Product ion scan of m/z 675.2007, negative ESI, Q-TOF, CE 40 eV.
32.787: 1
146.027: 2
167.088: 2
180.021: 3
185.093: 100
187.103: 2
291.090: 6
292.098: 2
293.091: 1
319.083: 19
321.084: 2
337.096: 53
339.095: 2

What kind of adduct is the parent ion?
[2M-H]-
Exact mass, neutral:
338.1033
Which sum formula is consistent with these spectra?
C16H19ClN2O4
Precursor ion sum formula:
C32H37Cl2N4O8-
Assigned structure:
CNC(=O)C1CCC(C(=O)O)N(C(=O)Cc2cccc(Cl)c2)C1
